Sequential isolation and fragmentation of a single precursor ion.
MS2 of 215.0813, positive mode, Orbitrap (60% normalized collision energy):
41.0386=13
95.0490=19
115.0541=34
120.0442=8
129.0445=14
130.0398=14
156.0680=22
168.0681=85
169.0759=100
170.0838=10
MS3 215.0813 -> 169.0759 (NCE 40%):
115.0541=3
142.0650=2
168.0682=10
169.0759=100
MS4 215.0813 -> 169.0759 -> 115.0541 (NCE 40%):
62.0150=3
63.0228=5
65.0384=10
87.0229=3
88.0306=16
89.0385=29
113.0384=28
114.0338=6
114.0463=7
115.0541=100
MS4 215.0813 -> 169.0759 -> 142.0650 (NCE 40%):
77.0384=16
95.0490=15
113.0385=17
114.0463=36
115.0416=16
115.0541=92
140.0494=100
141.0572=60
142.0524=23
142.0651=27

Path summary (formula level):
C12H11N2O2+ -(CH2O2)-> C11H9N2+ -(C2H2N2)-> C9H7+
C12H11N2O2+ -(CH2O2)-> C11H9N2+ -(CHN)-> C10H8N+
{"adduct": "[M+H]+", "formula": "C12H10N2O2", "smiles": "O=C(O)c1nc2ccccc2nc1C1CC1"}
